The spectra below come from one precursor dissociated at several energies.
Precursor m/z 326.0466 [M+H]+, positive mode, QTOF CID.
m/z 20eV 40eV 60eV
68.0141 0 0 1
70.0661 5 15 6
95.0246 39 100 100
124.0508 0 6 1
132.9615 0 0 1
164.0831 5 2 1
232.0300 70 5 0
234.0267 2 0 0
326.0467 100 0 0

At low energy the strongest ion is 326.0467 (C14H14Cl2N3O2+), but at high energy 95.0246 (C4H3N2O+) outgrows it.
Fragments: 232.0300 C10H12Cl2NO+, 95.0246 C4H3N2O+, 70.0661 C4H8N+
Formula: C14H13Cl2N3O2
Smiles: c1(Cl)ccc(OC2CCN(C(=O)c3cn[nH]c3)C2)cc1Cl
Name: 4-[3-(3,4-dichlorophenoxy)pyrrolidine-1-carbonyl]-1H-pyrazole
